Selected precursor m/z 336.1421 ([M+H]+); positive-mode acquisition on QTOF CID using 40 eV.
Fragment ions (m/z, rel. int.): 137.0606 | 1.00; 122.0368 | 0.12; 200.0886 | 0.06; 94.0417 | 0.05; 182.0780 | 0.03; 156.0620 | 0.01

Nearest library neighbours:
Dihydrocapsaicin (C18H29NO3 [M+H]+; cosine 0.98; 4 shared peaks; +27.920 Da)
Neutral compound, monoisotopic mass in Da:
335.1333
Formulas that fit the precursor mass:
C9H21F3N5O3P (+4.2 ppm), C18H19F2NO3 (+4.5 ppm), C13H18ClN9 (-7.6 ppm); 50 CHNOPSFCl formulas within 10 ppm
Based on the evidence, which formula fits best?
C18H19F2NO3
Annotated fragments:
200.0886 C10H12F2NO+; 94.0417 C6H6O+
Which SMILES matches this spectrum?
COc1cc(CN2CCOC(c3ccc(F)cc3F)C2)ccc1O
